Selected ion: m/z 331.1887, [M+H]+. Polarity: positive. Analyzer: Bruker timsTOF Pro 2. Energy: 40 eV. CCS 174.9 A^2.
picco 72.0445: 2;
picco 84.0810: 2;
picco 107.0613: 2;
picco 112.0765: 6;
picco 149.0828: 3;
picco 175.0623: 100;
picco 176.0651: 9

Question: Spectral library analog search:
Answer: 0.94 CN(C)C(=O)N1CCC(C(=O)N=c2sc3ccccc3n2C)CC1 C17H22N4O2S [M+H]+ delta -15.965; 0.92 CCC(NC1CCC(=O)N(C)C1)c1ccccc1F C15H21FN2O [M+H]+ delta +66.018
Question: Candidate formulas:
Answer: C14H27N4O3P (-2.0 ppm), C16H22N6O2 (+3.0 ppm), C18H28F2OS (-4.5 ppm), C21H24F2O (+5.8 ppm), C17H27FO5 (-8.6 ppm); 36 CHNOPSFCl formulas within 10 ppm
Question: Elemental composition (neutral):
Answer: C16H22N6O2
Question: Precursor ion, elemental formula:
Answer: C16H23N6O2+
Question: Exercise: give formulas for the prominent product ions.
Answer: 175.0623 C8H7N4O+; 112.0765 C6H10NO+
Question: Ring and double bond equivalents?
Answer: 9
Question: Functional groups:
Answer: amide, urea, pyridine, piperidine
Question: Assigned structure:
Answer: Cc1ccn2c(NC(=O)C3CCN(C(=O)N(C)C)CC3)nnc2c1
